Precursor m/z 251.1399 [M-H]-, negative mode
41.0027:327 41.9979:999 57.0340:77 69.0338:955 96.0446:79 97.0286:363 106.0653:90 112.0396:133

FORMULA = C13H20N2O3
PRECURSOR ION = C13H19N2O3-
SMILES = Cc1noc(C)c1CC(=O)NC1(CO)CCCC1
INSTRUMENT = Orbitrap ID-X
COLLISION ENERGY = 60% (normalized)
